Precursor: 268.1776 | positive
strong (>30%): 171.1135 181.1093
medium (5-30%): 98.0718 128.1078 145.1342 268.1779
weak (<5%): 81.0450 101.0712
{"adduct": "[M+H]+", "candidate_formulas": "C9H22FN5O3 (-1.3 ppm), C12H21N5O2 (+3.0 ppm), C10H26N3O3P (-3.2 ppm), C11H26ClN3O2 (-3.9 ppm); 7 CHNOPSFCl formulas within 10 ppm", "formula": "C12H21N5O2", "fragments": "181.1093 C8H13N4O+; 171.1135 C8H15N2O2+; 145.1342 C7H17N2O+; 128.1078 C7H14NO+; 98.0718 C4H8N3+", "smiles": "CC(CN1CCOCC1)NC(=O)NCc1cc[nH]n1", "instrument": "Bruker timsTOF Pro 2", "collision_energy": "20 eV", "ccs": "160.5"}
